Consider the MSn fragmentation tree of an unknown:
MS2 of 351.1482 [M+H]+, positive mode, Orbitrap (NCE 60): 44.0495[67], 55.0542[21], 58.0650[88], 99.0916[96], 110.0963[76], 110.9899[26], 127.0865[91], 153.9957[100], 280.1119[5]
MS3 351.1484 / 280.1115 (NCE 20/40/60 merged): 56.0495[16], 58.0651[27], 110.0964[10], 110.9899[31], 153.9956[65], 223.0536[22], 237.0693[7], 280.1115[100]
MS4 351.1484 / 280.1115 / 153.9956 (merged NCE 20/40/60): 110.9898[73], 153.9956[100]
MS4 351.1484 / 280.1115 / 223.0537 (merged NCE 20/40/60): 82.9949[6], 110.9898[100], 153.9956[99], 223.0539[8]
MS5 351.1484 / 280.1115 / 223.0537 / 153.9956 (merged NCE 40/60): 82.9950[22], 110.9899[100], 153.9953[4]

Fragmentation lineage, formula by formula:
C16H23N4O3S+, minus C3H5NO gives C13H18N3O2S+, minus C7H14N2 gives C6H4NO2S+
C16H23N4O3S+, minus C3H5NO gives C13H18N3O2S+, minus C3H7N gives C10H11N2O2S+, minus C4H7N gives C6H4NO2S+
FORMULA	C16H22N4O3S
SMILES	CN1CCC(N2CCC(NC(=O)c3ccc(C(N)=O)s3)CC2)C1=O
